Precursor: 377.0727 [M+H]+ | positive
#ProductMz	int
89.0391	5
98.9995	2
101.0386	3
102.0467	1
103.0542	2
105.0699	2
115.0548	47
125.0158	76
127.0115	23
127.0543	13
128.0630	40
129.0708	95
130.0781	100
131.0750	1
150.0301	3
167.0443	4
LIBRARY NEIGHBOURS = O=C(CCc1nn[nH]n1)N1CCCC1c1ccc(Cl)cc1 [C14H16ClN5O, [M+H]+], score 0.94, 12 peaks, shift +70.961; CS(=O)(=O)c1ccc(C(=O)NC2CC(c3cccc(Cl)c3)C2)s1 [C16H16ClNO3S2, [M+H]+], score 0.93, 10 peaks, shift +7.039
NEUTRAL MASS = 376.0648
FORMULA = C18H17ClN2O3S
DIAGNOSTIC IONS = 125.0158 = chlorobenzyl
SMILES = O=S(=O)(Cc1noc2ccccc12)NC(c1ccc(Cl)cc1)C1CC1
INSTRUMENT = Bruker timsTOF Pro 2
COLLISION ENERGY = 60 eV
CCS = 185.9
